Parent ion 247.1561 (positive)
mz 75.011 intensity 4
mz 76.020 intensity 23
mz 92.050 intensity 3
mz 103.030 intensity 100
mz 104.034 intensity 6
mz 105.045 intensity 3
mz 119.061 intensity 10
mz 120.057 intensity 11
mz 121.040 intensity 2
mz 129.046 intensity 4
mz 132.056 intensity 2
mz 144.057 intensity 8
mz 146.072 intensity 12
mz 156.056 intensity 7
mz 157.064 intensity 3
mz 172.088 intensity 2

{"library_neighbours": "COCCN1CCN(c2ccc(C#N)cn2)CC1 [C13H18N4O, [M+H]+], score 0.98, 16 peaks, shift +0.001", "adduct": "[M+H]+", "candidate_formulas": "C13H18N4O (+3.1 ppm), C12H23ClN2O (-4.3 ppm), C13H26S2 (+5.0 ppm), C8H18F4N4 (+8.4 ppm); 7 CHNOPSFCl formulas within 10 ppm", "formula": "C13H18N4O", "fragments": "146.072 C8H8N3+, 120.057 C6H6N3+, 119.061 C7H7N2+, 103.030 C6H3N2+, 76.020 C5H2N+", "smiles": "CC(O)CN1CCN(c2ccc(C#N)cn2)CC1", "instrument": "Bruker timsTOF Pro 2", "collision_energy": "60 eV", "ccs": "163.1"}
